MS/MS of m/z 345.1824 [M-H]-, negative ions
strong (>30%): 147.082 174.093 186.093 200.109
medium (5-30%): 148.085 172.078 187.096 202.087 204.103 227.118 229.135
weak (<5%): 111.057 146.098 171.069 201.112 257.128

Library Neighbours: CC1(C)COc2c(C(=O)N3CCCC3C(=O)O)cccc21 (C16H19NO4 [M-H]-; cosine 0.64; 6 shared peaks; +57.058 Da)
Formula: C19H26N2O4
Precursor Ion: C19H25N2O4-
Groups: carboxylic acid, amide, tertiary amine, benzene ring, piperazine
Smiles: CC(CC(=O)O)N1CCN(C(=O)c2cccc3c2OCC3(C)C)CC1
Instrument: Bruker timsTOF Pro 2
Collision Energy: 40 eV
Ccs: 184.7
